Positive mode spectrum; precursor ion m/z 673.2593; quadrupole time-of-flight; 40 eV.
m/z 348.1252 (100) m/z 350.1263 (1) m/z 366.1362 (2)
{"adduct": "[2M+Na]+", "formula": "C16H23NO4S"}
